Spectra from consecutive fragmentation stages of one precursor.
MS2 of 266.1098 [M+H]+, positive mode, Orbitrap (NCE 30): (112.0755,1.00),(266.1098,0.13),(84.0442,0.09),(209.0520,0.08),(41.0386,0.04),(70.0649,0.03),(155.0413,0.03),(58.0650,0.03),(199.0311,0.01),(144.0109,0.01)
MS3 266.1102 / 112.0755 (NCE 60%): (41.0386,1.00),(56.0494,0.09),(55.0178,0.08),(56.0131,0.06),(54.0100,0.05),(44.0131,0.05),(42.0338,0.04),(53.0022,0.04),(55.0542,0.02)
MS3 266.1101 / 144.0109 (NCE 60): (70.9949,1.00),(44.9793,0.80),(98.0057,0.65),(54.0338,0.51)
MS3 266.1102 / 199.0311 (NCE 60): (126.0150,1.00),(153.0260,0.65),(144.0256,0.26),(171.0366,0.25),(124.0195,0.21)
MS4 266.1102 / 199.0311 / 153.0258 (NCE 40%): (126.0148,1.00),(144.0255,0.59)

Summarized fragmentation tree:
C13H14F2N3O+, minus C7H4F2N2 gives C6H10NO+
C13H14F2N3O+, minus C2H10FN gives C11H4FN2O+
{"formula": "C13H13F2N3O", "smiles": "O=C(CCn1cnc2cc(F)c(F)cc21)NC1CC1"}
